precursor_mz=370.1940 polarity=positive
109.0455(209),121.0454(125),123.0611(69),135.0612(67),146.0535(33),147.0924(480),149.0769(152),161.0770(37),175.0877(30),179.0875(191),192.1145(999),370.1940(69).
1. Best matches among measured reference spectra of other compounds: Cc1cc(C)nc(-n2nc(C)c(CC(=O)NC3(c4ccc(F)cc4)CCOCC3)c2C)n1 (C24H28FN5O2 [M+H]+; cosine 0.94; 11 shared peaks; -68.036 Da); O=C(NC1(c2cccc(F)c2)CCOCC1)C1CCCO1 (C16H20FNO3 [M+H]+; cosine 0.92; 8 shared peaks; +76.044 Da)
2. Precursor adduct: [M+H]+
3. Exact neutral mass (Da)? 369.1853
4. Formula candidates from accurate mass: C21H27N3OS (-2.1 ppm), C15H26F3N3O4 (-2.2 ppm), C21H24FN3O2 (+4.0 ppm), C14H21F2N9O (+8.2 ppm); 49 CHNOPSFCl formulas within 10 ppm
5. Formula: C21H24FN3O2
6. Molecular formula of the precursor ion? C21H25FN3O2+
7. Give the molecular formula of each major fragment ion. 179.0875 C11H12FO+; 161.0770 C11H10F+; 149.0769 C10H10F+; 146.0535 C10H7F+; 135.0612 C9H8F+; 123.0611 C8H8F+; 121.0454 C8H6F+; 109.0455 C7H6F+
8. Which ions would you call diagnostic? 109.0455 = fluorobenzyl
9. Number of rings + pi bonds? 11
10. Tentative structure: O=C(NC1(c2ccc(F)cc2)CCOCC1)c1cc(N2CCCC2)ccn1
11. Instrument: Bruker timsTOF Pro 2
12. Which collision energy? 20/40/60 eV combined
